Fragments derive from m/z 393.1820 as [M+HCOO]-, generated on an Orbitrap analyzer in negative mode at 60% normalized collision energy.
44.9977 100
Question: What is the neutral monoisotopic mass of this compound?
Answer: 348.1838
Question: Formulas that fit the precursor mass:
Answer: C22H24N2O2 (+0.1 ppm), C16H29ClF4O (-1.5 ppm), C14H28N4O4S (+1.9 ppm); 20 CHNOPSFCl formulas within 5 ppm
Question: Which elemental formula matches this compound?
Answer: C22H24N2O2
Question: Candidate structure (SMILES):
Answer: CCn1cc(C(=O)NCC2(C(O)c3ccccc3)CC2)c2ccccc21
